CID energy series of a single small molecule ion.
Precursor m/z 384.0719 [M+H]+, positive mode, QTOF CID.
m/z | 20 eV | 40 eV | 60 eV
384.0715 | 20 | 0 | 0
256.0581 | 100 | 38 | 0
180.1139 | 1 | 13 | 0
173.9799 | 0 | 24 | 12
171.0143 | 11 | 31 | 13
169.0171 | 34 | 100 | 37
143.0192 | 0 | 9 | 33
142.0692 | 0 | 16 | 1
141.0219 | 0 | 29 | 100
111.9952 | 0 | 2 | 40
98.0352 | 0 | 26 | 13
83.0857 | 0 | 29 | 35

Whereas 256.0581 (C10H14N3OS2+) is the most intense fragment under gentle conditions, 141.0219 (C6H6ClN2+) prevails under harsh ones.
Which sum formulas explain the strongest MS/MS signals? 256.0581 C10H14N3OS2+, 173.9799 C4H4N3OS2+, 141.0219 C6H6ClN2+, 111.9952 C5H3ClN+, 83.0857 C6H11+. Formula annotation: C15H18ClN5OS2. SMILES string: O=C(CSc1nnc(NC2CCCCC2)s1)Nc1ccc(Cl)cn1.
